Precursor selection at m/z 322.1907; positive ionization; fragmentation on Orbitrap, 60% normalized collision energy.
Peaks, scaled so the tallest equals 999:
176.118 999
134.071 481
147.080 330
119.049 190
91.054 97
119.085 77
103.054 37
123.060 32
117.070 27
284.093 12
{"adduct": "[M+H]+", "formula": "C20H23N3O", "smiles": "C=CCc1cccc(CNc2nc3ccccc3n2CCC)c1O"}
